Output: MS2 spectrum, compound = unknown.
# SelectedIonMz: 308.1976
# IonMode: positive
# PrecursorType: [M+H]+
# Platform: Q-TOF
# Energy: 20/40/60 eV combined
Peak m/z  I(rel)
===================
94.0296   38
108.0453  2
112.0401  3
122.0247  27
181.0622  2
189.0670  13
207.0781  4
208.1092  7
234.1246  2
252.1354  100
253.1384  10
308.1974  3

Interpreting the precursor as [M+H]+ gives M = 308.1976 - 1.0073, i.e. 307.1903 Da.
Mass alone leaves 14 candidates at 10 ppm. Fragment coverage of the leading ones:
C9H25N9OS +0.2 ppm, 61%
C16H25N3O3 +2.4 ppm, 89%
C11H26ClN7O +5.2 ppm, 70%
C9H22FN9O2 +7.4 ppm, 62%
The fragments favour C16H25N3O3 (+2.4 ppm; RDBE 6).
What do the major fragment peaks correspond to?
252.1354 C12H18N3O3+, loss of butene (C4H8)
208.1092 C10H14N3O2+, loss of C6H12O
207.0781 C10H11N2O3+, loss of C6H15N
189.0670 C10H9N2O2+, loss of C6H17NO
122.0247 C6H4NO2+, loss of C10H22N2O
94.0296 C5H4NO+, loss of C11H22N2O2
Fragment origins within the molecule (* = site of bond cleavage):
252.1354 *Oc1ccc(C(=O)N2CC(O)C(N(C)C)C2)nc1
207.0781 *Oc1ccc(C(=O)N2CC(*)C(O)C2)nc1
189.0670 *c1ccc(C(=O)N2CC(*)C(O)C2)nc1
122.0247 *Oc1ccc(C(*)=O)nc1
The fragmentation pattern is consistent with CN(C)C1CN(C(=O)c2ccc(OC(C)(C)C)cn2)CC1O, formula C16H25N3O3.
